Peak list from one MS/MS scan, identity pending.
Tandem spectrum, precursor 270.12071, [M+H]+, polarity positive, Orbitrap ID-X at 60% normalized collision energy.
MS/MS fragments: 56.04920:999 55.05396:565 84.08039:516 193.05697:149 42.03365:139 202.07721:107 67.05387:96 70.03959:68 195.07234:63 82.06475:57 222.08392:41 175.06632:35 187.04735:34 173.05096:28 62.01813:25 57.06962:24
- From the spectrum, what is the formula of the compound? C13H14F3N3
- SMILES: FC(F)(F)c1nc2ccccc2n1C1CCNCC1
